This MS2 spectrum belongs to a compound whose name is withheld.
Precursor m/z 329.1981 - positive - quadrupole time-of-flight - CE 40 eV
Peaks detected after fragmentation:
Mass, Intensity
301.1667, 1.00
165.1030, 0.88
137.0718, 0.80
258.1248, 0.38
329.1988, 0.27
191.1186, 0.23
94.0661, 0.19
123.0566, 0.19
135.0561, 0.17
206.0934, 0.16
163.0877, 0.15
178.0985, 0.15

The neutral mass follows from [M+H]+ as 329.1981 - 1.0073 = 328.1908 Da.
Mass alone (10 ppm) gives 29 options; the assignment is C18H24N4O2, error +2.7 ppm, RDBE 9.
Observed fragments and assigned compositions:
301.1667 C16H21N4O2+, loss of ethylene (C2H4)
258.1248 C14H16N3O2+, loss of C4H9N
191.1186 C11H15N2O+, loss of C7H10N2O
165.1030 C9H13N2O+, loss of C9H12N2O
137.0718 C7H9N2O+, loss of C11H16N2O
123.0566 C6H7N2O+, loss of C12H18N2O
94.0661 C6H8N+, loss of C12H17N3O2
Fragment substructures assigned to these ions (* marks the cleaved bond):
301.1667 *Oc1cccc(N2CCN(C(=O)C3(C#N)CCCC3)CC2)n1
94.0661 *C1(C#N)CCCC1
These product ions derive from CCOc1cccc(N2CCN(C(=O)C3(C#N)CCCC3)CC2)n1, molecular formula C18H24N4O2.
